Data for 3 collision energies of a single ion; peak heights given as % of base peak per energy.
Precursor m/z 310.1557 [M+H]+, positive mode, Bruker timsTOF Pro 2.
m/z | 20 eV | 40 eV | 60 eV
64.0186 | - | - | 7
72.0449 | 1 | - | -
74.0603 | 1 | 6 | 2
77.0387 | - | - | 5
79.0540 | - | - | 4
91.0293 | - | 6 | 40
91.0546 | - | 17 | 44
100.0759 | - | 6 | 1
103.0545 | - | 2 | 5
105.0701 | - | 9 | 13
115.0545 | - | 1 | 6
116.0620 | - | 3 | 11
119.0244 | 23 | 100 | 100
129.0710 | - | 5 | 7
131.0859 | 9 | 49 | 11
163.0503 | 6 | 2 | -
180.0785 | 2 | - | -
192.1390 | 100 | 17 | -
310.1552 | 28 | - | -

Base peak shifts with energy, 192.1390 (C12H18NO+) first, then 119.0244 (C6H3N2O+) at the top of the ramp.
1. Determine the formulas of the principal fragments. 192.1390 C12H18NO+, 131.0859 C10H11+, 119.0244 C6H3N2O+, 116.0620 C9H8+, 105.0701 C8H9+, 91.0546 C7H7+, 91.0293 C5H3N2+
2. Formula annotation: C18H19N3O2
3. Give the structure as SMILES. N#Cc1cc(C(=O)N2CCOC(CCc3ccccc3)C2)c[nH]1
